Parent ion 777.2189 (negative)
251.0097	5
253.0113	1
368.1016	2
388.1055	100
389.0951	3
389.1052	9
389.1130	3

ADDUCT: [2M-H]-
FORMULA: C15H18F3N5O2S
INSTRUMENT: Bruker timsTOF Pro 2
COLLISION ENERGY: stepped 20/40/60 eV
CCS: 269.0
